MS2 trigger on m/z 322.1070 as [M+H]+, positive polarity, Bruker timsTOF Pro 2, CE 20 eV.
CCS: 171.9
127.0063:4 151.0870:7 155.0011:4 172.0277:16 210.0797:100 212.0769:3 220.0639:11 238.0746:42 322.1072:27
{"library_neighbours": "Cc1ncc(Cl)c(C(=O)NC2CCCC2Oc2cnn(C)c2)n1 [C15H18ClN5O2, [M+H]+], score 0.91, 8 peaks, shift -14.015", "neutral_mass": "321.0993", "candidate_formulas": "C17H17F2NOS (-0.5 ppm), C14H16ClN5O2 (+1.5 ppm), C9H21F2N3O3S2 (+1.5 ppm), C12H20FN3O2S2 (+5.1 ppm), C15H19N3OS2 (+8.6 ppm); 63 CHNOPSFCl formulas within 10 ppm", "formula": "C14H16ClN5O2", "smiles": "c1[nH]ncc1OC1CCCC1NC(=O)c1nc(C)ncc1Cl", "name": "5-chloro-2-methyl-N-[(1S,2R)-2-(1H-pyrazol-4-yloxy)cyclopentyl]pyrimidine-4-carboxamide"}
